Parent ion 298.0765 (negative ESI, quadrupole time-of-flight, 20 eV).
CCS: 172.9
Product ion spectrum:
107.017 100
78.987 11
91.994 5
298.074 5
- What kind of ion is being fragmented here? [M-H]-
- Formula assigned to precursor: C13H16NO5S-
- Which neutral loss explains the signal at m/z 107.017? C10H9NO3
- Formula: C13H17NO5S
- Canonical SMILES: CC(C(=O)NCc1ccc2c(c1)OCCO2)S(C)(=O)=O
